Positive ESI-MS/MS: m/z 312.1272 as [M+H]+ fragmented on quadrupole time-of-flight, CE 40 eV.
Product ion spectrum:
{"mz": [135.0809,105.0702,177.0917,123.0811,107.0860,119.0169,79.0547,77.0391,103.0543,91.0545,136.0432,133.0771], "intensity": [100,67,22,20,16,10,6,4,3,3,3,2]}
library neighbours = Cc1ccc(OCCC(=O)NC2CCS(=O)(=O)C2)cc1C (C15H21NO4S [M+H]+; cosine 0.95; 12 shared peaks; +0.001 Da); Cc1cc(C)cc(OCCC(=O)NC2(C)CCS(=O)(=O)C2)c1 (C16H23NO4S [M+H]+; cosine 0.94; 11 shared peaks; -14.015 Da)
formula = C15H21NO4S
fragments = 177.0917 C11H13O2+; 135.0809 C9H11O+; 123.0811 C8H11O+; 119.0169 C4H7O2S+; 107.0860 C8H11+; 105.0702 C8H9+; 79.0547 C6H7+; 77.0391 C6H5+
diagnostic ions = 77.0391 = phenyl
rdbe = 6
smiles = Cc1cc(C)cc(OCCC(=O)NC2CCS(=O)(=O)C2)c1
